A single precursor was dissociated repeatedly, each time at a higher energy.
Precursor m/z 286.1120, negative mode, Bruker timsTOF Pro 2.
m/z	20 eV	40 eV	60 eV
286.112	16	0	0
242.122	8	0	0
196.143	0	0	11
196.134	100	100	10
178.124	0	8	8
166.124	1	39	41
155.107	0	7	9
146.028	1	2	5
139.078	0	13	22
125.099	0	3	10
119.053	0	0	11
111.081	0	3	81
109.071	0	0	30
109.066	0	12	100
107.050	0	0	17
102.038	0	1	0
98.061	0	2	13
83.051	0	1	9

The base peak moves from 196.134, C11H18NO2-, at the lowest energy to 109.066, C7H9O-, at the highest.
Q: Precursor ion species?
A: [M-H]-
Q: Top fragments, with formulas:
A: 196.134 C11H18NO2-; 166.124 C10H16NO-; 139.078 C8H11O2-; 111.081 C7H11O-; 109.066 C7H9O-; 107.050 C7H7O-; 98.061 C5H8NO-
Q: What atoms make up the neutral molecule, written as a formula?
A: C13H21NO4S
Q: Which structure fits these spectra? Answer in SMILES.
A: O=C(CCC1CCCCO1)NC1(C(=O)O)CCSC1
